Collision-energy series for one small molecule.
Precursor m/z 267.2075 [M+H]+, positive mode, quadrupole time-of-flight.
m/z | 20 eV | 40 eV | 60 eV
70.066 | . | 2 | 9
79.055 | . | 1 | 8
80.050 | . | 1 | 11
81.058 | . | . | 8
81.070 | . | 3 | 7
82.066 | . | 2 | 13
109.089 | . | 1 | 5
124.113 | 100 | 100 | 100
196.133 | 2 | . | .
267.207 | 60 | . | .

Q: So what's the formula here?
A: C15H26N2O2
Q: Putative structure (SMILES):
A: O=C(NCC1CCCC1O)C(C1CC1)N1CCCC1
